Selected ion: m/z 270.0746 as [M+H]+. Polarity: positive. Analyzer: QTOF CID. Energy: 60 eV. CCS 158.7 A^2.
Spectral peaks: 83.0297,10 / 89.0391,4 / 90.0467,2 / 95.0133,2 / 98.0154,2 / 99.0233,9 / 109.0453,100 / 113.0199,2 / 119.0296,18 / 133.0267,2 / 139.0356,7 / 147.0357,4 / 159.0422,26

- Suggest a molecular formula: C13H10F3NO2
- Give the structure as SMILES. O=C(NCc1ccc(C(F)(F)F)cc1)c1ccco1
